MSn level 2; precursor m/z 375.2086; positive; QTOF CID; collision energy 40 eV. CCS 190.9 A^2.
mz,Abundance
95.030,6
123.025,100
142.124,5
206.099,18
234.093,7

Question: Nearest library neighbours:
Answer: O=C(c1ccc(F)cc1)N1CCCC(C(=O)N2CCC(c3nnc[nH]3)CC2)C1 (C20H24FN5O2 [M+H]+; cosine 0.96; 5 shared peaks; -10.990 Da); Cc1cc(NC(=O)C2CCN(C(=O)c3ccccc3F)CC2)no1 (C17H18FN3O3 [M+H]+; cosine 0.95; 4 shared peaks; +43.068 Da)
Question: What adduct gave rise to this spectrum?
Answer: [M+H]+
Question: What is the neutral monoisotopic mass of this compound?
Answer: 374.2006
Question: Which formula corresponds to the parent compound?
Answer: C21H27FN2O3
Question: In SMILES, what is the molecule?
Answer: O=C(c1ccc(F)cc1)N1CCCC(C(=O)N2CCOC3CCCCC32)C1
